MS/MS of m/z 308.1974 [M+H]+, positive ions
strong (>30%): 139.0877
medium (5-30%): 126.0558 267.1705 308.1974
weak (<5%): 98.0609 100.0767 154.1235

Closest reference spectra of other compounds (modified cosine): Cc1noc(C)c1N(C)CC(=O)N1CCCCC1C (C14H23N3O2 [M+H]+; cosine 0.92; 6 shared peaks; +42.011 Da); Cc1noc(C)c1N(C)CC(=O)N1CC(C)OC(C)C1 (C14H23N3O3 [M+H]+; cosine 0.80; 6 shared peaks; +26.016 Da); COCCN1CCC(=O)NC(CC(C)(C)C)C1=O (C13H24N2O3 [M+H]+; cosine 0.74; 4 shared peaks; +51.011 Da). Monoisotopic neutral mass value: 307.1896. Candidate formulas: C16H25N3O3 (+1.7 ppm), C15H30ClNO3 (-4.2 ppm), C11H26ClN7O (+4.5 ppm), C10H26N7O2P (+5.1 ppm), C14H24F3N3O (+9.7 ppm); 14 CHNOPSFCl formulas within 10 ppm. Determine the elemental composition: C16H25N3O3. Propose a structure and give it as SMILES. Cc1noc(C)c1N(C)CC(=O)N1CCOC2CCCCC21. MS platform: Bruker timsTOF Pro 2. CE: 20 eV. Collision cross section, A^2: 177.1.
